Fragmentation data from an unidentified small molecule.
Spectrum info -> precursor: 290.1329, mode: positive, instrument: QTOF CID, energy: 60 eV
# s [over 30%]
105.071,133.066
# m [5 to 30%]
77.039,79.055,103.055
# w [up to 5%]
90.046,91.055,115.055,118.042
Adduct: [M+H]+. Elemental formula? C15H19N3OS. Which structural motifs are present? aniline nitrogen; benzene ring. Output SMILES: CC(C)Cc1nnc(NCc2ccc3c(c2)CCO3)s1.
